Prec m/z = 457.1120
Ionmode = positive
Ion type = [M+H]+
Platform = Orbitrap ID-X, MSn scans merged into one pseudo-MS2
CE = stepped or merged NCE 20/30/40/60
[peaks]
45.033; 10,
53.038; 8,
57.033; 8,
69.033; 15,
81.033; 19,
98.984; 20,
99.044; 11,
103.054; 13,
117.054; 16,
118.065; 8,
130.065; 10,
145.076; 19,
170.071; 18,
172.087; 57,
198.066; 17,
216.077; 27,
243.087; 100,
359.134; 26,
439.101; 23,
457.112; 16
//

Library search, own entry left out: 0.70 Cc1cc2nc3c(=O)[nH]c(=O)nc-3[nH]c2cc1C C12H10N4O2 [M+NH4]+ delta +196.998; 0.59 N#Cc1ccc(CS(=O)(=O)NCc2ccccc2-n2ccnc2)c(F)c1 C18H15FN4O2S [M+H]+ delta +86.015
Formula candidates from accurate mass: C17H21N4O9P (+0.2 ppm), C15H24N2O12S (-0.6 ppm), C14H28ClF2N2O6PS (-3.3 ppm); 191 CHNOPSFCl formulas within 5 ppm
Candidate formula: C17H21N4O9P
Which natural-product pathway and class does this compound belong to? Alkaloids > Pseudoalkaloids
What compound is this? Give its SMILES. Cc1cc2nc3c(=O)[nH]c(=O)nc-3n(CC(O)C(O)C(O)COP(=O)(O)O)c2cc1C
Substance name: flavin mononucleotide
